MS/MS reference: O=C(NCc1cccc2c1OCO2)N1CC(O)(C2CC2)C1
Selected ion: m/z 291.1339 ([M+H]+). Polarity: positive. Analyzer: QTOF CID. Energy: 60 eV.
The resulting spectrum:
#,mz,RA,Ion
1,77.0390,100.0,C6H5+
2,79.0549,23.7,C6H7+
3,80.0500,13.6,C5H6N+
4,81.0580,3.7,C5H7N+
5,105.0339,39.3,C7H5O+
6,135.0447,76.7,C8H7O2+
